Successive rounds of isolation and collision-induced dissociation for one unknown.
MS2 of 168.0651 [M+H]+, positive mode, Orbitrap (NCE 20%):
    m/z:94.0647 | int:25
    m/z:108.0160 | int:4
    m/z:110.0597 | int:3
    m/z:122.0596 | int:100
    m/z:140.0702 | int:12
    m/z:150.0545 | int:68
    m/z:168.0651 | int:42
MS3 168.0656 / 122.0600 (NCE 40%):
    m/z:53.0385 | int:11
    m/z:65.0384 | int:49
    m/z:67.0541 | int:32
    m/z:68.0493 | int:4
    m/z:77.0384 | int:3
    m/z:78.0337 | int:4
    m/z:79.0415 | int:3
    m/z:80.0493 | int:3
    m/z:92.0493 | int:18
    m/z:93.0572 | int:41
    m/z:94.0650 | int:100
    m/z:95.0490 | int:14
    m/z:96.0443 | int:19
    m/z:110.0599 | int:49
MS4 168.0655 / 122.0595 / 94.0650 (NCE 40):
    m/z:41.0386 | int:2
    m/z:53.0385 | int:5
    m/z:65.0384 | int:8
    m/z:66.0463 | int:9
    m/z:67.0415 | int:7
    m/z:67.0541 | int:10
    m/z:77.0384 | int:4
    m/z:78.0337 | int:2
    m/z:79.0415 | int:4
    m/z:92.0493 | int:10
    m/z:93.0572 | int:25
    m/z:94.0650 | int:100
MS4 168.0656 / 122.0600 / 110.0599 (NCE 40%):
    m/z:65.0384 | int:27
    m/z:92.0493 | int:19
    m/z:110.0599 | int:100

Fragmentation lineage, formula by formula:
C8H10NO3+, minus CH2O2 gives C7H8NO+, minus CO gives C6H8N+
C8H10NO3+, minus CH2O2 gives C7H8NO+, minus C gives C6H8NO+
formula: C8H9NO3
smiles: Cc1ccn(CC(=O)O)c(=O)c1
